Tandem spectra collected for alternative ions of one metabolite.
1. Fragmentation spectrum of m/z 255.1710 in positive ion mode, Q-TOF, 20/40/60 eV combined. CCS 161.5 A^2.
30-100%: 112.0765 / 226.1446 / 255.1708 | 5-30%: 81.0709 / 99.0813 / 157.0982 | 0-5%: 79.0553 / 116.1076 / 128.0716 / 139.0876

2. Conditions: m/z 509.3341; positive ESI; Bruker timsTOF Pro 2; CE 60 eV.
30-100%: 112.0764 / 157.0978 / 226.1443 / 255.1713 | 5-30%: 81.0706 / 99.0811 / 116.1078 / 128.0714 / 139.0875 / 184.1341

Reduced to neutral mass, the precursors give 254.1637 from 255.1710 as [M+H]+, 254.1634 from 509.3341 as [2M+H]+.
Question: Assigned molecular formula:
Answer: C13H22N2O3
Question: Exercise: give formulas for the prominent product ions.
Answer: from the [M+H]+ precursor, 226.1446 C12H20NO3+, 157.0982 C7H13N2O2+, 112.0765 C6H10NO+, 99.0813 C6H11O+, 81.0709 C6H9+
Question: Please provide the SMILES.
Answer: CC1(C(=O)NC2CCCOCC2)CCC(=O)NC1
